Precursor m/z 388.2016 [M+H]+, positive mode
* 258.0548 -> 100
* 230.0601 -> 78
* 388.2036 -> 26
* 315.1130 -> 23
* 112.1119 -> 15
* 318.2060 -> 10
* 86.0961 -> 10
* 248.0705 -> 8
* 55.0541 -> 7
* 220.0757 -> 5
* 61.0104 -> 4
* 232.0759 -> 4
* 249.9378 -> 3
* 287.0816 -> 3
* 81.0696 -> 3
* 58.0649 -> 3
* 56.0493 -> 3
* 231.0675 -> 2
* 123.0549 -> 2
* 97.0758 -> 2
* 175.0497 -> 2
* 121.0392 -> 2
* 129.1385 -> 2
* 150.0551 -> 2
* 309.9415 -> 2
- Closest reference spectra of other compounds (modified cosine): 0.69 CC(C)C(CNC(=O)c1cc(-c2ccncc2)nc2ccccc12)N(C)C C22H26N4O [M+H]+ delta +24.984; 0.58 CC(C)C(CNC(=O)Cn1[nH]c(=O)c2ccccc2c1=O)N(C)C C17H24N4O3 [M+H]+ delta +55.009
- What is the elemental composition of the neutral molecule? C24H25N3O2
- Major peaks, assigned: 315.1130 C20H15N2O2+, 258.0548 C17H8NO2+, 230.0601 C16H8NO+
- Elucidated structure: CCN(CC)CCCNC(=O)c1cnc2c3c(cccc13)-c1ccccc1C2=O
- Instrument: Orbitrap ID-X
- Energy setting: NCE 20/45/60 merged
